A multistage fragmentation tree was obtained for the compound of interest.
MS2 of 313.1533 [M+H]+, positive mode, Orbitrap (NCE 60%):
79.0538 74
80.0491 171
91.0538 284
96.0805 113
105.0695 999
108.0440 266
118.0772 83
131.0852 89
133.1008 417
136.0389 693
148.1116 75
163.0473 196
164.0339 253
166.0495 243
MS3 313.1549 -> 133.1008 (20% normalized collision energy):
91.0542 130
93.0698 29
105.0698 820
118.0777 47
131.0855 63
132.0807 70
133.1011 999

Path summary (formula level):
C18H21N2O3+ -(C8H8N2O3)-> C10H13+
formula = C18H20N2O3
smiles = Cc1ncc(C(=O)O)cc1C(=O)NCc1ccc(C(C)C)cc1
